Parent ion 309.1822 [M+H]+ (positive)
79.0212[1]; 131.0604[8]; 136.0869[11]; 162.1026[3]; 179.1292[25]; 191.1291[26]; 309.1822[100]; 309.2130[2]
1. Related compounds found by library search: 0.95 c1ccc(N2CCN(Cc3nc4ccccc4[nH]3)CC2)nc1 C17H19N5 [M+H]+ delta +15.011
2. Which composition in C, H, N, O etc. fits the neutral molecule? C17H20N6
3. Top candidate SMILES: Cc1nccc(N2CCN(Cc3nc4ccccc4[nH]3)CC2)n1
4. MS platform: Orbitrap ID-X
5. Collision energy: NCE 20%
